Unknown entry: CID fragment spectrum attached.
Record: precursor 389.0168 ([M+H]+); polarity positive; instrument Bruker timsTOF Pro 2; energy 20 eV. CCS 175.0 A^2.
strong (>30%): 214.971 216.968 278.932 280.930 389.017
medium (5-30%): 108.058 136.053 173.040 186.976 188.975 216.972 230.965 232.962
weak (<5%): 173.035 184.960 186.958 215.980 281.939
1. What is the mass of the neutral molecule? 388.0092
2. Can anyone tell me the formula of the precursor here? C14H18BrN2O4S+
3. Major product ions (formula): 278.932 C8H8BrO4S+, 214.971 C8H8BrO2+, 186.976 C7H8BrO+, 136.053 C8H8O2+, 108.058 C7H8O+
4. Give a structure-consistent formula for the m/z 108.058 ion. C7H8O+
5. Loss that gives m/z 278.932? C6H10N2
6. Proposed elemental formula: C14H17BrN2O4S
7. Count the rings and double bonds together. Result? 7
8. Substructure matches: methoxy, benzene ring, imidazole, aryl bromide
9. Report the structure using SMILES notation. COc1cc(S(=O)(=O)n2ccnc2C(C)C)c(OC)cc1Br
